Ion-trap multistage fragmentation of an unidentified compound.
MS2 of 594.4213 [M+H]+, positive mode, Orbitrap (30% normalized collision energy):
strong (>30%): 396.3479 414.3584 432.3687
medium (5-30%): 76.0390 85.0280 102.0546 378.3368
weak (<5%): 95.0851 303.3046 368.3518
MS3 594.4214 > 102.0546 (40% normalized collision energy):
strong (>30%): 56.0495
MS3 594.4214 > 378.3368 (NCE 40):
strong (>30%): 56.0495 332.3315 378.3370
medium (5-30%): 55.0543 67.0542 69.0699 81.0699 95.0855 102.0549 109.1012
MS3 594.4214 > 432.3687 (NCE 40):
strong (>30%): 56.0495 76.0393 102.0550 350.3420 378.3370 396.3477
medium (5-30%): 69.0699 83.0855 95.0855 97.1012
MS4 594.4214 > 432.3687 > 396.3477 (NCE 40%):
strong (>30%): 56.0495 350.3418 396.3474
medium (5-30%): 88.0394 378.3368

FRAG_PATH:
C30H60NO10+ -(C26H52O8)-> C4H8NO2+
C30H60NO10+ -(C6H16O8)-> C24H44NO2+
C30H60NO10+ -(C6H10O5)-> C24H50NO5+ -(H4O2)-> C24H46NO3+
1. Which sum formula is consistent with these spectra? C30H59NO10
2. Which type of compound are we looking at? Lipids and lipid-like molecules > Fatty Acyls > Fatty acyl glycosides
3. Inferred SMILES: CC(O)C(CCCCCCCCCCCCCCCCC(O)C(C)NCC(=O)O)OC1OC(CO)C(O)C(O)C1O
